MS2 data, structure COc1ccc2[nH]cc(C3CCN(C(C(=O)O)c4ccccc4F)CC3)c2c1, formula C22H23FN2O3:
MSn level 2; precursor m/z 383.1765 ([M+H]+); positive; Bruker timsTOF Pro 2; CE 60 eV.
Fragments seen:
97.045:986[C6H6F+] 109.046:417[C7H6F+] 125.040:999[C7H6FO+] 148.076:364[C9H10NO+] 160.076:621[C10H10NO+] 172.076:316[C11H10NO+] 174.092:741[C11H12NO+] 186.092:330[C12H12NO+]
